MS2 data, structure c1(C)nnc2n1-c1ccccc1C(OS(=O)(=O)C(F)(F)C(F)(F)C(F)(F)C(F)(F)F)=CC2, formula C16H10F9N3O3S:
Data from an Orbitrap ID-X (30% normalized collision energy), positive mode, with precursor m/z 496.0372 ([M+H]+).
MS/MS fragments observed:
strong (>30%): 184.0869 [C11H10N3+] 213.0897 [C12H11N3O+]
medium (5-30%): 185.0946 [C11H11N3+] 496.0370 [C16H11F9N3O3S+]
